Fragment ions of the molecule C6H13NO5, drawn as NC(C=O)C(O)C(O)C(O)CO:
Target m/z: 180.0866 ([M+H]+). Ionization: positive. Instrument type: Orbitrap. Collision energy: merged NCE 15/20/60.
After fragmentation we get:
(44.0493,17) C2H6N+
(56.0493,9) C3H6N+
(60.0441,16) C2H6NO+
(69.0332,7) C4H5O+
(72.0440,26) C3H6NO+
(84.0440,28) C4H6NO+
(85.0280,9) C4H5O2+
(98.0597,7) C5H8NO+
(126.0546,8) C6H8NO2+
(144.0653,16) C6H10NO3+
(162.0759,100) C6H12NO4+
(180.0865,11) C6H14NO5+
